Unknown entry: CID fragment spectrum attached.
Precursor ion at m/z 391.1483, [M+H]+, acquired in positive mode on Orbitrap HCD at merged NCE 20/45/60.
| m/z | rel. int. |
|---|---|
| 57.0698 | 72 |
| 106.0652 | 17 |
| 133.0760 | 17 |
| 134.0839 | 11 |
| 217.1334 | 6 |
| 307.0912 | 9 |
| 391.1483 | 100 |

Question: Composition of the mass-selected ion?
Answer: C20H24FN2O3S+
Question: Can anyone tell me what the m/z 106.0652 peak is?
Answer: C7H8N+
Question: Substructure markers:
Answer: 57.0698 = butyl cation
Question: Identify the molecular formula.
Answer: C20H23FN2O3S
Question: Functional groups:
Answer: amide; aniline nitrogen; sulfonamide; benzene ring; aryl fluoride
Question: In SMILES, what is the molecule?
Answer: C(C)(C)(C)C(=O)N1CCc2ccc(NS(=O)(=O)c3ccc(F)cc3C)cc21
